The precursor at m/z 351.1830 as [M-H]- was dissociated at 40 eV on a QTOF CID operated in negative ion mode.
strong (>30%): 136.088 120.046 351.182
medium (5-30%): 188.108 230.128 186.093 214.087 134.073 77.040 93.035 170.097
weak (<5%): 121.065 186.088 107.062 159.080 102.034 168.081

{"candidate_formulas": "C20H24N4O2 (+1.0 ppm), C15H27F3N4S (-1.6 ppm), C10H22F2N10O2 (+2.1 ppm), C17H25F5N2 (-10.0 ppm); 40 CHNOPSFCl formulas within 10 ppm", "formula": "C20H24N4O2", "precursor_ion": "C20H23N4O2-", "fragments": "230.128 C13H16N3O-, 214.087 C13H12NO2-, 188.108 C12H14NO-, 186.093 C12H12NO-, 136.088 C7H10N3-, 134.073 C7H8N3-, 120.046 C7H6NO-, 77.040 C6H5-", "smiles": "Cn1nc2c(c1NC(=O)C1CCN(C(=O)c3ccccc3)CC1)CCC2"}
